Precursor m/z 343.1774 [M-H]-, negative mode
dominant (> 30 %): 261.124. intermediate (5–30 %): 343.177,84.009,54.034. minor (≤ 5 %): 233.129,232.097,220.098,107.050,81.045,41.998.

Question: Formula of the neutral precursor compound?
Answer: C18H24N4O3
Question: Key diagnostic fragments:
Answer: 41.998 = cyanate
Question: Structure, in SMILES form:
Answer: C(O)(CNC(=O)c1ccc(N2CCOCC2)c(C)c1)c1ccnn1C
Question: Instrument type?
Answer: Orbitrap ID-X
Question: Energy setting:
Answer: merged NCE 20/30/60
